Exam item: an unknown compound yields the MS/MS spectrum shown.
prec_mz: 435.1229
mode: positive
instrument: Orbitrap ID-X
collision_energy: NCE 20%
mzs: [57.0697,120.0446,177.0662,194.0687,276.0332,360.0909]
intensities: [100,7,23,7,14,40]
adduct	[M+H]+
neutral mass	434.1148
precursor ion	C20H23N2O7S+
fragments	360.0909 C18H18NO5S+, 276.0332 C13H10NO4S+, 194.0687 C9H10N2O3+, 177.0662 C9H9N2O2+, 120.0446 C7H6NO+, 57.0697 C4H9+
neutral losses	C2H5NO2 (glycine) to 360.0909
diagnostic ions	57.0697 = butyl cation
formula	C20H22N2O7S
rdbe	11
class	Benzene and substituted derivatives / Benzoic acids and derivatives
groups	carboxylic acid; ester; amide; aniline nitrogen; sulfonamide; benzene ring
smiles	CC(C)(C)C(=O)Oc1ccc(S(=O)(=O)Nc2ccccc2C(=O)NCC(=O)O)cc1
name	Sivelestat
